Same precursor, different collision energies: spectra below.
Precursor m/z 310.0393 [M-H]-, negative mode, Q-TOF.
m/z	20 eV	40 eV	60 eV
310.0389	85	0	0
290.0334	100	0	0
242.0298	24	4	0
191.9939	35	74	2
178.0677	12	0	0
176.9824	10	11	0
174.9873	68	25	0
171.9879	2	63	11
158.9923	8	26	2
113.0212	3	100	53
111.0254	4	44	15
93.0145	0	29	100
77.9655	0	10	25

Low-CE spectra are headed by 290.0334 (C11H13FNO3S2-); high-CE spectra are headed by 93.0145 (C6H2F-).
1. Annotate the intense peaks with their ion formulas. 290.0334 C11H13FNO3S2-; 242.0298 C10H9FNO3S-; 191.9939 C6H4F2NO2S-; 176.9824 C6H3F2O2S-; 171.9879 C6H3FNO2S-; 158.9923 C6H4FO2S-; 113.0212 C6H3F2-; 93.0145 C6H2F-
2. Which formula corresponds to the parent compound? C11H15F2NO3S2
3. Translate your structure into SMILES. CSCC(C)(O)CNS(=O)(=O)c1ccc(F)cc1F
